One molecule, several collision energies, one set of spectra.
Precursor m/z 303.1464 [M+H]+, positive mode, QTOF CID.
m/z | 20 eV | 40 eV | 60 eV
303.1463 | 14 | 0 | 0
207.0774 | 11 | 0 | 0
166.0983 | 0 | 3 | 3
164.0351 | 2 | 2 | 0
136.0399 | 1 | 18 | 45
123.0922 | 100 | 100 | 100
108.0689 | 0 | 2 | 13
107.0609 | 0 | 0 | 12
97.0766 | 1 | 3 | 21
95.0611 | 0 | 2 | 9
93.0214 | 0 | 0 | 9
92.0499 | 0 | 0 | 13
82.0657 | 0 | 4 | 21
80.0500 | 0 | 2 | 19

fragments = 207.0774 C10H11N2O3+, 136.0399 C7H6NO2+, 123.0922 C7H11N2+, 108.0689 C6H8N2+, 107.0609 C6H7N2+, 97.0766 C5H9N2+, 92.0499 C6H6N+, 80.0500 C5H6N+
formula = C15H18N4O3
smiles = COC(=O)c1ccc(C(=O)NC(C)c2cnn(C)c2C)nc1
